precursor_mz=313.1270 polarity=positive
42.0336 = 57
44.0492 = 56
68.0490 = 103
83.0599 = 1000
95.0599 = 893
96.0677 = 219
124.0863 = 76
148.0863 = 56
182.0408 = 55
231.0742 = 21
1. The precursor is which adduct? [M+H]+
2. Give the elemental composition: C14H15F3N4O
3. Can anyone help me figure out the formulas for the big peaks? 148.0863 C8H10N3+; 124.0863 C6H10N3+; 96.0677 C5H8N2+; 95.0599 C5H7N2+; 83.0599 C4H7N2+; 68.0490 C4H6N+; 44.0492 C2H6N+; 42.0336 C2H4N+
4. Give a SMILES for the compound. Cn1cncc1CN1CC(Oc2ccnc(C(F)(F)F)c2)C1
5. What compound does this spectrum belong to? 4-({1-[(1-methyl-1H-imidazol-5-yl)methyl]azetidin-3-yl}oxy)-2-(trifluoromethyl)pyridine
6. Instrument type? Orbitrap ID-X
7. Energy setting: NCE 60%
